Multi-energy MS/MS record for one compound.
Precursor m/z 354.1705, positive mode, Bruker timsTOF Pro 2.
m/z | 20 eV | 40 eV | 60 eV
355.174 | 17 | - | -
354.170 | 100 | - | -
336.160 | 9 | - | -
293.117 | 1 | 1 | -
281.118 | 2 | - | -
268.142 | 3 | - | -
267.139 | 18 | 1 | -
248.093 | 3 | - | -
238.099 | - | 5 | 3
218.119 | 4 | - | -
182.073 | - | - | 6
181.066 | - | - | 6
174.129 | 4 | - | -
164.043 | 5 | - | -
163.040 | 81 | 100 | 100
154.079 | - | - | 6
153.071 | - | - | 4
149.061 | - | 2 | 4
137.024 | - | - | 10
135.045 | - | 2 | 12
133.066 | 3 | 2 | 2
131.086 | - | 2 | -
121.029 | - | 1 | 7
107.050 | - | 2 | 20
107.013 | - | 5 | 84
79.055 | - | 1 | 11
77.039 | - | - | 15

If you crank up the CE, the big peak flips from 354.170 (C21H24NO4+) to 163.040 (C9H7O3+).
How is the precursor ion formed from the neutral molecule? [M+H]+. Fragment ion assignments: 163.040 C9H7O3+; 135.045 C8H7O2+; 107.050 C7H7O+; 107.013 C6H3O2+; 79.055 C6H7+; 77.039 C6H5+. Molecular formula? C21H23NO4. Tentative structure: CCc1ccc(C2CN(C(=O)c3cccc4c3OCCO4)CCO2)cc1.
